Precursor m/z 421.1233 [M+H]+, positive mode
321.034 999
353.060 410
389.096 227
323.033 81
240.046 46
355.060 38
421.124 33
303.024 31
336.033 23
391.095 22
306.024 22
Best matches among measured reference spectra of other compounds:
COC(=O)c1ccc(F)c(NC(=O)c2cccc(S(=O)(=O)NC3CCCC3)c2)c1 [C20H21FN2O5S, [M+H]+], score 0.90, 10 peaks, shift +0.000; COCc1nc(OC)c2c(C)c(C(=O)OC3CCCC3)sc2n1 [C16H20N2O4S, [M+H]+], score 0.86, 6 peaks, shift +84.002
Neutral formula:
C20H21FN2O5S
Formula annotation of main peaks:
389.096 C19H18FN2O4S+; 353.060 C15H14FN2O5S+; 321.034 C14H10FN2O4S+; 303.024 C14H8FN2O3S+; 240.046 C14H7FNO2+
Write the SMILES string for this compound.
COC(=O)c1cc(NC(=O)c2cccc(S(=O)(=O)NC3CCCC3)c2)ccc1F
Compound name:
methyl 5-[3-(cyclopentylsulfamoyl)benzamido]-2-fluorobenzoate
Instrument:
Bruker timsTOF Pro 2
Which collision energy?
20 eV
CCS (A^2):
187.2
